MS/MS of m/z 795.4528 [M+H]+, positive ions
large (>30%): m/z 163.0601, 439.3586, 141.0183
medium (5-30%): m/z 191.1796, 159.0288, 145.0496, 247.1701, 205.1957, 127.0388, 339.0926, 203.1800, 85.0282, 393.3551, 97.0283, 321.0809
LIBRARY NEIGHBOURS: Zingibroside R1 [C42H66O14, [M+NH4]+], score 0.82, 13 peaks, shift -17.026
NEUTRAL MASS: 794.4453
FORMULA: C42H66O14
FRAGMENTS: 439.3586 C30H47O2+; 191.1796 C14H23+; 163.0601 C6H11O5+; 159.0288 C6H7O5+; 141.0183 C6H5O4+
NP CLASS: Terpenoids / Triterpenoids / Oleanane triterpenoids
SMILES: CC1(C)CCC2(C(=O)O)CCC3(C)C(=CCC4C5(C)CCC(OC6OC(C(=O)O)C(O)C(OC7OC(CO)C(O)C(O)C7O)C6O)C(C)(C)C5CCC43C)C2C1
NAME: Calenduloside G
REPORTED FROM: Aralia elata, Aralia armata
INSTRUMENT: Orbitrap ID-X
COLLISION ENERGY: NCE 20
